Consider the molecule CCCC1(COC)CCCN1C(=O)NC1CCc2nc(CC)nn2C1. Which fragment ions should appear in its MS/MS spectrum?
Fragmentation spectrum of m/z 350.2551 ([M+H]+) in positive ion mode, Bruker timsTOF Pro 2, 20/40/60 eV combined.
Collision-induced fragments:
strong (>30%): 350.257 [C18H32N5O2+] 193.109 [C9H13N4O+]
medium (5-30%): 150.103 [C8H12N3+] 126.129 [C8H16N+] 111.080 [C7H11O+]
weak (<5%): 318.230 [C17H28N5O+] 158.155 [C9H20NO+] 184.134 [C10H18NO2+] 124.088 [C6H10N3+]
Ion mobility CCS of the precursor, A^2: 187.1
